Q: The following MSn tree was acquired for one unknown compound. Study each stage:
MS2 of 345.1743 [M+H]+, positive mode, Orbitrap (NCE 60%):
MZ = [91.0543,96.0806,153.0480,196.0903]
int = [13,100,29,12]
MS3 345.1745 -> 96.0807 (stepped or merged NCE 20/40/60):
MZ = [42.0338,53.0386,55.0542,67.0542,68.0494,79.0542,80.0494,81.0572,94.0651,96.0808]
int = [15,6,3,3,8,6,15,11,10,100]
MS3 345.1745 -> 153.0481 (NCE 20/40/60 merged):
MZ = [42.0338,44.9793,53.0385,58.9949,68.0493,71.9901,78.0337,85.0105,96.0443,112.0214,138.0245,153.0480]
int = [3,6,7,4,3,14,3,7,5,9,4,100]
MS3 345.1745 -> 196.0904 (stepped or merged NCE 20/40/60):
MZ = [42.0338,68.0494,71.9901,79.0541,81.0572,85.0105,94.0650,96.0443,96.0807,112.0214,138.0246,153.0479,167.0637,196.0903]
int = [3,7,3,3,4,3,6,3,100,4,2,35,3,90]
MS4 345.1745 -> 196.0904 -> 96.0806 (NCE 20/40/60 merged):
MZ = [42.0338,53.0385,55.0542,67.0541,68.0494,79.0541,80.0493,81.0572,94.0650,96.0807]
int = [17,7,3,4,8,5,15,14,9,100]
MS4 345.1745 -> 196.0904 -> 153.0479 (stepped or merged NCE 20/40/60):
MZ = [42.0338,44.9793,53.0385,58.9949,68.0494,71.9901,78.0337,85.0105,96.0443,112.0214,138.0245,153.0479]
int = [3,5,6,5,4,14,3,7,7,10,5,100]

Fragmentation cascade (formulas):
C18H25N4OS+ -(C12H15N3OS)-> C6H10N+
C18H25N4OS+ -(C11H16N2O)-> C7H9N2S+
C18H25N4OS+ -(C9H11NO)-> C9H14N3S+ -(C3H4N2S)-> C6H10N+
C18H25N4OS+ -(C9H11NO)-> C9H14N3S+ -(C2H5N)-> C7H9N2S+
Identify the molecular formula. C18H24N4OS
Which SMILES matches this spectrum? Cc1nnc(C2CCN(CC(=O)Nc3ccc(C)c(C)c3)CC2)s1
